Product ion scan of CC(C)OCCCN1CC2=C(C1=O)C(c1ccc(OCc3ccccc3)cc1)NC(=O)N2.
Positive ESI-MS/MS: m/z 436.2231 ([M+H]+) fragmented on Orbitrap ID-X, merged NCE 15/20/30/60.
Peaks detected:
| MZ | height |
| :--- | :--- |
| 91.0542 | 8 |
| 164.0455 | 100 |
| 164.0809 | 3 |
| 192.0769 | 40 |
| 210.0876 | 25 |
| 252.1343 | 77 |
| 376.1660 | 8 |
| 436.2236 | 6 |
